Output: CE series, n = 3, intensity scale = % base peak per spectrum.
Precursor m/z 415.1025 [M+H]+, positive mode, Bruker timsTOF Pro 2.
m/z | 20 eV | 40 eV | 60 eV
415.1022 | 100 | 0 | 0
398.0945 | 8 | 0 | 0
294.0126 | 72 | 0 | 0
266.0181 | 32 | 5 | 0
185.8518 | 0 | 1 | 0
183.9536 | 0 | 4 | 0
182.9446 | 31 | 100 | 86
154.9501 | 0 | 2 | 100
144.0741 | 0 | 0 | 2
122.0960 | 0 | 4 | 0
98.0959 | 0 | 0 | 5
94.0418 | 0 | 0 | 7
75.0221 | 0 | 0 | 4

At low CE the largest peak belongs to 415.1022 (C21H24BrN2O2+); by high CE, 154.9501 (C6H4Br+) is largest.
Q: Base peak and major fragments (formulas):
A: 294.0126 C13H13BrNO2+; 266.0181 C12H13BrNO+; 182.9446 C7H4BrO+; 154.9501 C6H4Br+
Q: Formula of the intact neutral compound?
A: C21H23BrN2O2
Q: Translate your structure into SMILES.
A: CCc1ccc(NC(=O)C2CCN(C(=O)c3ccc(Br)cc3)CC2)cc1
Q: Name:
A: 1-(4-bromobenzoyl)-N-(4-ethylphenyl)piperidine-4-carboxamide
